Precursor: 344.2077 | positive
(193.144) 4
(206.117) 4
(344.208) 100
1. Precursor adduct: [M+H]+
2. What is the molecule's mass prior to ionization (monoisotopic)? 343.2008
3. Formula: C18H25N5O2
4. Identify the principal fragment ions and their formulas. 206.117 C12H16NO2+, 193.144 C10H17N4+
5. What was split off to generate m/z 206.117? C6H10N4
6. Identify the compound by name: 1-[4-(5-CYCLOPROPYL-4H-1,2,4-TRIAZOL-3-YL)PIPERIDIN-1-YL]-3-(3,5-DIMETHYL-1,2-OXAZOL-4-YL)PROPAN-1-ONE
7. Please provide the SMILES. Cc1noc(C)c1CCC(=O)N1CCC(c2nc(C3CC3)n[nH]2)CC1
8. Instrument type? Orbitrap ID-X
9. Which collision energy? 20% (normalized)
